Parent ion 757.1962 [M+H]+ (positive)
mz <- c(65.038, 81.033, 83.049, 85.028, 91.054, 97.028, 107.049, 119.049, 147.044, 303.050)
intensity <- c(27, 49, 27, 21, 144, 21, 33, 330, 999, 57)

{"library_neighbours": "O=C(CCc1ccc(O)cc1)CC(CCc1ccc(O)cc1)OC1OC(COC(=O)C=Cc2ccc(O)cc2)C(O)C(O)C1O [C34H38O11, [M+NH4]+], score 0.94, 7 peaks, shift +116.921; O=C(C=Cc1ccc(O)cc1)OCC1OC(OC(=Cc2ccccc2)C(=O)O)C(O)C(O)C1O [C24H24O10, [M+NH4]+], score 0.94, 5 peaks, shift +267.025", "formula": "C36H36O18", "fragments": "147.044 C9H7O2+, 119.049 C8H7O+, 91.054 C7H7+", "class": "Flavonoids", "np_class": "Shikimates and Phenylpropanoids; Flavonoids; Flavonols", "smiles": "CC1OC(Oc2c(-c3ccc(O)c(O)c3)oc3cc(O)cc(O)c3c2=O)C(OC2OC(COC(=O)C=Cc3ccc(O)cc3)C(O)C(O)C2O)C(O)C1O", "name": "Quercetin 3-O-[2''-O-(6'''-O-p-coumaroyl)-b-D-glucopyranosyl]-a-L-rhamnopyranoside", "main_genus": "Ginkgo", "instrument": "Orbitrap ID-X", "collision_energy": "60% (normalized)"}
